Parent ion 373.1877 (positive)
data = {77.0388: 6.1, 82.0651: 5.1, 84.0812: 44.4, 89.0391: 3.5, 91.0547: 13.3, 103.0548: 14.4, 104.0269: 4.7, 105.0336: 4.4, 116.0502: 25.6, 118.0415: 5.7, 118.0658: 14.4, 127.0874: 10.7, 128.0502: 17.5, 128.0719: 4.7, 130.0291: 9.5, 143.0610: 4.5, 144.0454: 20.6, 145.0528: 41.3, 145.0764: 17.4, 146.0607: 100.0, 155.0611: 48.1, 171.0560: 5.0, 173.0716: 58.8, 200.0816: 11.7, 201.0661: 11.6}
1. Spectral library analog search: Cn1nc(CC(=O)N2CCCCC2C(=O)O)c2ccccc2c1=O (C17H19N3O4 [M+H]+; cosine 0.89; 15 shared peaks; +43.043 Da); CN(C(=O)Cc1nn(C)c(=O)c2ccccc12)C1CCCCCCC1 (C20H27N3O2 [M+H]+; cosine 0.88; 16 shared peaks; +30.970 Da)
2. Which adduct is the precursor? [M+H]+
3. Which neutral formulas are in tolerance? C19H24N4O4 (+1.8 ppm), C17H26F2N4OS (+2.4 ppm), C22H23F3N2 (-2.4 ppm), C15H28F3N2O3P (+3.9 ppm), C17H29F4O2P (-10.0 ppm); 73 CHNOPSFCl formulas within 10 ppm
4. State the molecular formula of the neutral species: C19H24N4O4
5. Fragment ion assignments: 173.0716 C10H9N2O+, 155.0611 C10H7N2+, 145.0764 C9H9N2+, 144.0454 C9H6NO+, 84.0812 C5H10N+
6. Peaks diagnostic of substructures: 84.0812 = tetrahydropyridinium (piperidine type), 77.0388 = phenyl
7. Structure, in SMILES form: CCOC(=O)N1CCC(NC(=O)Cc2nn(C)c(=O)c3ccccc23)CC1
8. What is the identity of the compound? ethyl 4-[2-(3-methyl-4-oxo-3,4-dihydrophthalazin-1-yl)acetamido]piperidine-1-carboxylate
9. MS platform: Bruker timsTOF Pro 2
10. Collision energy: 60 eV
11. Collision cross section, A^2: 191.2
